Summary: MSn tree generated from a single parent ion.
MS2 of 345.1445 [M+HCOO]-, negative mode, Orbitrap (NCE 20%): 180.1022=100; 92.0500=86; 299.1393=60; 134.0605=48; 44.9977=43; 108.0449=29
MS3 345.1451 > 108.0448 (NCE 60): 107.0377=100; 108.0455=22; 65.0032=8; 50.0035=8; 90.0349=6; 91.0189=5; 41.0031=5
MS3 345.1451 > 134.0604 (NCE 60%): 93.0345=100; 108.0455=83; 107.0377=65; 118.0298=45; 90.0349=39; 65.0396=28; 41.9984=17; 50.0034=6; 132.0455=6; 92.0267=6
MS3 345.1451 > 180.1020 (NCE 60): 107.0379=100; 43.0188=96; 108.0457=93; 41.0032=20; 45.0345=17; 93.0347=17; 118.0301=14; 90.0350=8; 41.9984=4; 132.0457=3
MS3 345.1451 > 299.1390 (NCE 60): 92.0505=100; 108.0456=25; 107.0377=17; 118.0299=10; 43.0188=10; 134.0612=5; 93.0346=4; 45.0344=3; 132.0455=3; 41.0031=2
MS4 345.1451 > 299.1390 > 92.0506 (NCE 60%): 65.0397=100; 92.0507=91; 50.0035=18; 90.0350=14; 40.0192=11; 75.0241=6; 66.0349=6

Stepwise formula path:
C18H21N2O5- -(C12H15NO4)-> C6H6NO-
C18H21N2O5- -(C10H13NO4)-> C8H8NO-
C18H21N2O5- -(C8H7NO3)-> C10H14NO2-
C18H21N2O5- -(CH2O2)-> C17H19N2O3- -(C11H13NO3)-> C6H6N-
What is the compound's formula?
C17H20N2O3
In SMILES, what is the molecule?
CCOCCOc1ccccc1NC(=O)Nc1ccccc1
Known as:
N-[2-(2-ethoxyethoxy)phenyl]-N'-phenylurea
